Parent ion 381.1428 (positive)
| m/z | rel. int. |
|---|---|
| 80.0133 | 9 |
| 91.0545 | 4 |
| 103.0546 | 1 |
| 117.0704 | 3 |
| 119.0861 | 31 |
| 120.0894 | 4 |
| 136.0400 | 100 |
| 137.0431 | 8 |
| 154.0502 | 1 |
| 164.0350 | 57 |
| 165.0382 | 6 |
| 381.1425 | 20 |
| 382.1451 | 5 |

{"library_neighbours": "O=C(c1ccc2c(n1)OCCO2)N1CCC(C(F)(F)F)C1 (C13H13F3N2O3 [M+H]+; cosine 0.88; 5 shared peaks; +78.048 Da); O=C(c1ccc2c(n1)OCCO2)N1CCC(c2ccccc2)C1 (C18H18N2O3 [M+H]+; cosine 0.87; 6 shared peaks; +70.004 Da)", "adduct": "[M+H]+", "neutral_mass": "380.1348", "formula": "C19H19F3N2O3", "fragments": "164.0350 C8H6NO3+; 91.0545 C7H7+; 80.0133 C4H2NO+", "smiles": "Cc1ccc(CCN(CC(F)(F)F)C(=O)c2ccc3c(n2)OCCO3)cc1", "name": "N-[2-(4-methylphenyl)ethyl]-N-(2,2,2-trifluoroethyl)-2H,3H-[1,4]dioxino[2,3-b]pyridine-6-carboxamide", "instrument": "Bruker timsTOF Pro 2", "collision_energy": "20/40/60 eV combined", "ccs": "175.6"}
